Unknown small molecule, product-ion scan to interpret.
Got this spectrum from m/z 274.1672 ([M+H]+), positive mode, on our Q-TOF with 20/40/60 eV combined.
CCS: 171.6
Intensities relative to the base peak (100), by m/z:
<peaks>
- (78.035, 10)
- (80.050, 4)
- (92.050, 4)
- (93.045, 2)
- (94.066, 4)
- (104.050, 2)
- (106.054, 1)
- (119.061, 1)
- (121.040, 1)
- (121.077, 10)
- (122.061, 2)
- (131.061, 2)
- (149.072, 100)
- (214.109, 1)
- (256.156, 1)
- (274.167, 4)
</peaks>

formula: C14H19N5O
smiles: CC(C)n1cc(NC(=O)c2cccnc2N(C)C)cn1
name: 2-(dimethylamino)-N-[1-(propan-2-yl)-1H-pyrazol-4-yl]pyridine-3-carboxamide
